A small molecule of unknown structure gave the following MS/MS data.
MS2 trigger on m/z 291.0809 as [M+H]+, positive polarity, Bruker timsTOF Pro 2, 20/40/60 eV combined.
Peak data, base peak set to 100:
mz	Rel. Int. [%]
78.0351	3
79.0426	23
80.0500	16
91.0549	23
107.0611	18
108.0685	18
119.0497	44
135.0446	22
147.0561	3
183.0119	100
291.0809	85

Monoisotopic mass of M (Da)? 290.0725. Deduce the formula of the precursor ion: C14H15N2O3S+. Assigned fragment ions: 183.0119 C8H7O3S+; 119.0497 C8H7O+; 108.0685 C6H8N2+; 107.0611 C6H7N2+; 91.0549 C7H7+; 80.0500 C5H6N+; 79.0426 C5H5N+. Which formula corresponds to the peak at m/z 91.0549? C7H7+. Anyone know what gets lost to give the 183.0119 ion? C6H8N2. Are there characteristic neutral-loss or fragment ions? 91.0549 = benzyl/tropylium. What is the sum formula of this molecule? C14H14N2O3S. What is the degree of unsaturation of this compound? 9. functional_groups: aniline nitrogen; sulfonamide; benzene ring; pyridine. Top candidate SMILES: CN(c1ccccn1)S(=O)(=O)c1ccc2c(c1)CCO2. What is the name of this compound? N-methyl-N-(pyridin-2-yl)-2,3-dihydro-1-benzofuran-5-sulfonamide.
